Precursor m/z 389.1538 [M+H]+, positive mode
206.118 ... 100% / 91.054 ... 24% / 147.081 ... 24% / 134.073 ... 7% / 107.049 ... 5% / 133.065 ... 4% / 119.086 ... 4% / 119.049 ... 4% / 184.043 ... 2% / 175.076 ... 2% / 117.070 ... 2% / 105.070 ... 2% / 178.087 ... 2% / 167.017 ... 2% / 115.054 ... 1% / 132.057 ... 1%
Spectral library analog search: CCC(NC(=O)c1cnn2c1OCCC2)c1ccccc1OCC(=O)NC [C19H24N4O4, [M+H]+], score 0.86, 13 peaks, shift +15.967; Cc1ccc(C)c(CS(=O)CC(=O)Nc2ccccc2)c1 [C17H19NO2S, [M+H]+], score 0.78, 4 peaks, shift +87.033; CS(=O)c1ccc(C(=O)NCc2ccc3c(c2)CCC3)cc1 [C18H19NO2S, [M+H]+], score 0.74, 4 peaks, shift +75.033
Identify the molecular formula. C20H24N2O4S
Give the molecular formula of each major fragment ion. 206.118 C12H16NO2+; 147.081 C10H11O+; 134.073 C9H10O+; 133.065 C9H9O+; 119.086 C9H11+; 119.049 C8H7O+; 107.049 C7H7O+; 91.054 C7H7+
Structure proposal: CCC(NC(=O)c1cc2c(s1)CCOC2)c1ccccc1OCC(=O)NC
Which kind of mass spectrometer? Bruker timsTOF Pro 2
Energy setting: 20/40/60 eV combined
Collision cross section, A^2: 196.2
